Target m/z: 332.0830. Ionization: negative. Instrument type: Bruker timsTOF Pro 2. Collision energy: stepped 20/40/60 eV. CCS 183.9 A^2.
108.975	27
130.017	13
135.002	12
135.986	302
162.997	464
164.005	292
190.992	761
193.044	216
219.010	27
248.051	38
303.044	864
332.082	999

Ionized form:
[M-H]-
Which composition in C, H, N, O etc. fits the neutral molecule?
C14H15N5O3S
Identify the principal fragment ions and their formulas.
303.044 C12H9N5O3S-, 193.044 C9H9N2OS-, 190.992 C8H3N2O2S-, 162.997 C7H3N2OS-
Index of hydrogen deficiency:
10
Translate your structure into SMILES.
CCOc1ccc2nc(NC(=O)Cn3ncn(C)c3=O)sc2c1
